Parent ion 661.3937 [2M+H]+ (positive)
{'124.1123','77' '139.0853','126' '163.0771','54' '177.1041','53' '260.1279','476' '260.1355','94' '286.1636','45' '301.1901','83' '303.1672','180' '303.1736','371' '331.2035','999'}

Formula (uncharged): C19H26N2O3
Structure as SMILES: COc1ccc2c(c1)CC(C(=O)N1CCC(N3CCCC3)C1)CO2
Instrument: Bruker timsTOF Pro 2
Which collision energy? 60 eV
CCS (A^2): 241.6
